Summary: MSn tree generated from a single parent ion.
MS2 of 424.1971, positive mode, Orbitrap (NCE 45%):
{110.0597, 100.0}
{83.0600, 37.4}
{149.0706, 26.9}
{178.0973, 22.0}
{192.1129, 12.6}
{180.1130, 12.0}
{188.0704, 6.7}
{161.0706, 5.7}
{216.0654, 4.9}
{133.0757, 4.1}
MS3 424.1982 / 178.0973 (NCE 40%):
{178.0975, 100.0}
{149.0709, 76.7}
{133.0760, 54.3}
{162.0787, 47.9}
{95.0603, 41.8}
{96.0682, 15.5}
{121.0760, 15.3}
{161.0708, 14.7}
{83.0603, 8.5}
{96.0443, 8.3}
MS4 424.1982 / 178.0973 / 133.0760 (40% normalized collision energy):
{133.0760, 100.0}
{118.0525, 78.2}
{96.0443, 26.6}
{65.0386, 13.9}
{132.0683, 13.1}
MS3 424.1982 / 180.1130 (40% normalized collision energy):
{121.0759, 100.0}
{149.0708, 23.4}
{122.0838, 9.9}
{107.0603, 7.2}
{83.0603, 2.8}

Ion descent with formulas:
C22H26N5O4+, minus C13H14N2O3 gives C9H12N3O+, minus CH3NO gives C8H9N2+
C22H26N5O4+, minus C13H12N2O3 gives C9H14N3O+
{"adduct": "[M+H]+", "formula": "C22H25N5O4", "smiles": "C(=O)(CCCN1C(=O)c2ccccc2C1=O)NCC1CC(=O)N(C)C1c1nccn1C"}
